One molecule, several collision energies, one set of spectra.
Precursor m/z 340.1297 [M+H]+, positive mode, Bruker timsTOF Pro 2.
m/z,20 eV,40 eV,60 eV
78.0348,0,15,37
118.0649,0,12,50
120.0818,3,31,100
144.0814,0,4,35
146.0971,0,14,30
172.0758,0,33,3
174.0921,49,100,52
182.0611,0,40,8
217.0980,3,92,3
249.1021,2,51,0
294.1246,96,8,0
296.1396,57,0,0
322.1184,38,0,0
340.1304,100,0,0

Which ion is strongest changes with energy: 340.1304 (C18H18N3O4+) at the low end, 120.0818 (C8H10N+) at the high end.
Which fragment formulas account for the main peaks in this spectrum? 322.1184 C18H16N3O3+, 296.1396 C17H18N3O2+, 294.1246 C17H16N3O2+, 249.1021 C16H13N2O+, 217.0980 C12H13N2O2+, 174.0921 C11H12NO+, 172.0758 C11H10NO+, 146.0971 C10H12N+
Anyone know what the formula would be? C18H17N3O4
Resolved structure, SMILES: CC1CC(NC(=O)c2ccc(C(=O)O)nc2)C(=O)N1c1ccccc1
